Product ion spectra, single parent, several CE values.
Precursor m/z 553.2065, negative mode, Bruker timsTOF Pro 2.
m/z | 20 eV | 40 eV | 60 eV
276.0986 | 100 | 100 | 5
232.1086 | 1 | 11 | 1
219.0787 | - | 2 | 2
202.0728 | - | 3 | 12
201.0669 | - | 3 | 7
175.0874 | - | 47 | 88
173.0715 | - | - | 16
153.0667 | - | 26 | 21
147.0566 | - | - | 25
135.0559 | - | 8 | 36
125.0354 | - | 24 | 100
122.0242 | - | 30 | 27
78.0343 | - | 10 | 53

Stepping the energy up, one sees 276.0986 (C13H14N3O4-) lose its lead to 125.0354 (C5H5N2O2-).
ADDUCT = [2M-H]-
FRAGMENTS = 276.0986 C13H14N3O4-, 232.1086 C12H14N3O2-, 175.0874 C10H11N2O-, 173.0715 C10H9N2O-, 153.0667 C7H9N2O2-, 147.0566 C8H7N2O-, 135.0559 C7H7N2O-, 125.0354 C5H5N2O2-
FORMULA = C13H15N3O4
SMILES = CNC(=O)C1CCCN1C(=O)c1ccc(C(=O)O)nc1
